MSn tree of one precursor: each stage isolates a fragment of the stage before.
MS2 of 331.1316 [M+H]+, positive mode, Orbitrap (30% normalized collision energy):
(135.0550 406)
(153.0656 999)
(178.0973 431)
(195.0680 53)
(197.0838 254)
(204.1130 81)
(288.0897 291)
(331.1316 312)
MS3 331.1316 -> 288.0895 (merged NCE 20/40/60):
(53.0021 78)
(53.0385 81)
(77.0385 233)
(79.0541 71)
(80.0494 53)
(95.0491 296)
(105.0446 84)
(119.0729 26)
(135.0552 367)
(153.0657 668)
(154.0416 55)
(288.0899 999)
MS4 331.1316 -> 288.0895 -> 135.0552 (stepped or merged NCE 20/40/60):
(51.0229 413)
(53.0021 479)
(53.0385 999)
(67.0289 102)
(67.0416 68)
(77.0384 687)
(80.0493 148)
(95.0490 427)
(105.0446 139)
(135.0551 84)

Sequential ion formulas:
C17H20ClN4O+ -(C2H5N)-> C15H15ClN3O+ -(C8H8ClN)-> C7H7N2O+
formula: C17H19ClN4O
name: 1-(4-CHLOROPHENYL)-4-(3-CYCLOPROPYL-1H-PYRAZOLE-5-CARBONYL)PIPERAZINE
smiles: O=C(c1cc(C2CC2)[nH]n1)N1CCN(c2ccc(Cl)cc2)CC1
